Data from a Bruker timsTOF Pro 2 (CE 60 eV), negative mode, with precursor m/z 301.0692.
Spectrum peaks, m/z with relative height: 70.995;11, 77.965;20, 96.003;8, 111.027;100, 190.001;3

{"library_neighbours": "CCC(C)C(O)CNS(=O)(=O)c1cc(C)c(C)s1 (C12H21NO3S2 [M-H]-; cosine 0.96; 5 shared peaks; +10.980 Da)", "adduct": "[M-H]-", "candidate_formulas": "C12H18N2O3S2 (+2.0 ppm), C14H19ClO3S (+7.1 ppm), C20H11FO2 (+7.2 ppm), C8H16ClFN4O5 (-9.4 ppm); 56 CHNOPSFCl formulas within 10 ppm", "formula": "C12H18N2O3S2", "groups": "amide; sulfonamide; thiophene", "smiles": "Cc1cc(S(=O)(=O)NC2CCCC2C(N)=O)sc1C"}
